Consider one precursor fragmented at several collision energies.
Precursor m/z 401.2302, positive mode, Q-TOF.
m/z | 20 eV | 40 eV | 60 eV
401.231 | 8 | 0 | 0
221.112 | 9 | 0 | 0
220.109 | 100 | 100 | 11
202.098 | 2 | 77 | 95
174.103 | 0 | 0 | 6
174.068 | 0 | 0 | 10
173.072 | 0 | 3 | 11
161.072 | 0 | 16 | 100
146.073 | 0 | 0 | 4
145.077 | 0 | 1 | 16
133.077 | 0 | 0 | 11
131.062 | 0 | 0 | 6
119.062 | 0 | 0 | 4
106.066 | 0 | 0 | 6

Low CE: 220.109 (C11H14N3O2+) most intense. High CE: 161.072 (C9H9N2O+) most intense.
{"adduct": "[M+H]+", "fragments": "220.109 C11H14N3O2+; 202.098 C11H12N3O+; 173.072 C10H9N2O+; 161.072 C9H9N2O+; 145.077 C9H9N2+; 133.077 C8H9N2+", "formula": "C20H28N6O3", "smiles": "CC(=O)NCC1CCn2ncc(C(=O)NC(c3nc(C4CC4)no3)C(C)C)c2C1"}
